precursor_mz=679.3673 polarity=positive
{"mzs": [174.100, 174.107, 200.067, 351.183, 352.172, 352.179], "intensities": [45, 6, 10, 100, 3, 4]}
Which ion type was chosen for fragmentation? [2M+Na]+
Provide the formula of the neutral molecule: C18H24N4O2
Major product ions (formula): 174.100 C8H13N3Na+
Identify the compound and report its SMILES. CC(C)(C)c1ccc(NC(=O)NC(CO)Cc2ccccc2)nn1
Name: 3-(6-tert-butylpyridazin-3-yl)-1-[(2R)-1-hydroxy-3-phenylpropan-2-yl]urea
Instrument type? Bruker timsTOF Pro 2
Energy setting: stepped 20/40/60 eV
